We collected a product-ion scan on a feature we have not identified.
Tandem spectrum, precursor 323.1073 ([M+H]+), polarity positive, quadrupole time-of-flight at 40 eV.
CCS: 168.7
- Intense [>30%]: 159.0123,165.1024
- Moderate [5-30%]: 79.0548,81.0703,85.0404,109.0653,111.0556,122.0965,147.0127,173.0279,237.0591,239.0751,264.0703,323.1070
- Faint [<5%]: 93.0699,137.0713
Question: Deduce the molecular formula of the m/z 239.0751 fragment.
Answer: C12H13ClFN2+
Question: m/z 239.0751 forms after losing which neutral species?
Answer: C3H4N2O
Question: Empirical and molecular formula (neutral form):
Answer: C15H16ClFN4O
Question: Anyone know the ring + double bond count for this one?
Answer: 9
Question: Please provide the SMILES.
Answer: Cc1nnc(C23CCCC2CN(c2ncc(Cl)cc2F)C3)o1
